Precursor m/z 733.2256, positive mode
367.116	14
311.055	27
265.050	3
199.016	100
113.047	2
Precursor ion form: [2M+H]+. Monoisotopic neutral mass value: 366.1095. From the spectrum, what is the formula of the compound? C16H19ClN4O4. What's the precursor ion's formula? C32H39Cl2N8O8+. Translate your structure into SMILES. COc1ccc(C(NC(=O)c2ncn(C(C)(C)C)n2)C(=O)O)cc1Cl. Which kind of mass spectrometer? Bruker timsTOF Pro 2. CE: 40 eV. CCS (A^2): 277.7.
